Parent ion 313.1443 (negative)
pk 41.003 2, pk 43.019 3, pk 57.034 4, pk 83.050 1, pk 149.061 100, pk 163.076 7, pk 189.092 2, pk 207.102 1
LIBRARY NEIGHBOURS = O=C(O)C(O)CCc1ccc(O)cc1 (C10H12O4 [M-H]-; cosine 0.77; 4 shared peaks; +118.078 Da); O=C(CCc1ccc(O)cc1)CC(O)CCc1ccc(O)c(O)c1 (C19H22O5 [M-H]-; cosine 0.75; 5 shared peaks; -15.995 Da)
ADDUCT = [M-H]-
NEUTRAL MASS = 314.1518
FORMULA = C19H22O4
SMILES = O=C(CCc1ccc(O)cc1)CC(O)CCc1ccc(O)cc1
NAME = Platyphyllonol
INSTRUMENT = Orbitrap ID-X
COLLISION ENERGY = 30% (normalized)
